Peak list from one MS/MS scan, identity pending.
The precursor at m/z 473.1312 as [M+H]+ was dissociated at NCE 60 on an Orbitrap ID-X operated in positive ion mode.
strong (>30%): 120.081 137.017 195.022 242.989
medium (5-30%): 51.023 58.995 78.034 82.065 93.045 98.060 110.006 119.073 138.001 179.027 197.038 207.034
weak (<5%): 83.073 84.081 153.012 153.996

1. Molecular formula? C22H24N4O4S2
2. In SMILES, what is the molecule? Cc1nc(-c2cc(S(=O)(=O)N3CCC(C(=O)N4CCc5ccccc54)CC3)c(C)s2)no1
